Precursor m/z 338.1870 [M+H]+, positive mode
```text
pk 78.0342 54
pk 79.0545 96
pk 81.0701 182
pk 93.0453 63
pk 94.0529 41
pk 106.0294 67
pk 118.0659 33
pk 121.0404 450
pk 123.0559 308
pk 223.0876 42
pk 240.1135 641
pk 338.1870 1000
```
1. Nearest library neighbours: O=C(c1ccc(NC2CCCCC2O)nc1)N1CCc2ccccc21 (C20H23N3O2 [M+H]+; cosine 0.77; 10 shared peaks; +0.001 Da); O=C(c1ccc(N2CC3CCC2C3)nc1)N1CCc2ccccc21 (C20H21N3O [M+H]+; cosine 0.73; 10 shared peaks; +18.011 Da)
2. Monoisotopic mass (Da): 337.1790
3. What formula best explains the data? C20H23N3O2
4. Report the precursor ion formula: C20H24N3O2+
5. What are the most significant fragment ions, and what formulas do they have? 240.1135 C14H14N3O+; 123.0559 C6H7N2O+; 121.0404 C6H5N2O+; 106.0294 C6H4NO+; 93.0453 C5H5N2+; 81.0701 C6H9+; 79.0545 C6H7+; 78.0342 C5H4N+
6. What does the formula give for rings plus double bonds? 11
7. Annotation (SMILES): O=C(c1ccc(NC2CCC(O)CC2)nc1)N1CCc2ccccc21
8. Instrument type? Bruker timsTOF Pro 2
9. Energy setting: stepped 20/40/60 eV
10. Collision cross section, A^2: 192.5
